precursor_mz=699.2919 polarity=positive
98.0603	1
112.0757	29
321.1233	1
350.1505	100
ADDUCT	[2M+H]+
FORMULA	C20H19N3O3
FRAGMENTS	350.1505 C20H20N3O3+; 112.0757 C6H10NO+
SMILES	CC1(c2nc(-c3cccc(Oc4ccccc4)c3)no2)CCC(=O)NC1
INSTRUMENT	Bruker timsTOF Pro 2
COLLISION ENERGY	40 eV
CCS	250.0
